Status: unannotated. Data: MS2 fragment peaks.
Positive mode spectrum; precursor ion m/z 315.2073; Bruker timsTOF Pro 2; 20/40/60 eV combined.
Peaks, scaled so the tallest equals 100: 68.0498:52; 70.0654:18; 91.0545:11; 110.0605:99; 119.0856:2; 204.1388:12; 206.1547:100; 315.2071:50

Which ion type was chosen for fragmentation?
[M+H]+
Composition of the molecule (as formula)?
C19H26N2O2
Anyone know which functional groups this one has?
tertiary amine, benzene ring, pyrrolidine
What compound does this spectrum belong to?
3,5-dimethyl-4-{[3-(3-phenylpropoxy)pyrrolidin-1-yl]methyl}-1,2-oxazole
Any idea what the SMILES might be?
Cc1noc(C)c1CN1CCC(OCCCc2ccccc2)C1
